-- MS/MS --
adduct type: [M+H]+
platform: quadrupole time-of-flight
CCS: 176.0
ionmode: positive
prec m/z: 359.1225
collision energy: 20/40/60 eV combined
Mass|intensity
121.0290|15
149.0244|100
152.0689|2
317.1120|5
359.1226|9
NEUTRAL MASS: 358.1140
CANDIDATE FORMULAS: C16H17F3N2O4 (+3.3 ppm), C12H16F2N8OS (+4.6 ppm), C11H18N8O4S (-5.4 ppm), C16H21Cl2FN4 (+7.0 ppm); 99 CHNOPSFCl formulas within 10 ppm
FORMULA: C16H17F3N2O4
GROUPS: amide, benzene ring, piperidine, trifluoromethyl
SMILES: CC(=O)N1CC(NC(=O)c2ccc3c(c2)OCO3)CCC1C(F)(F)F
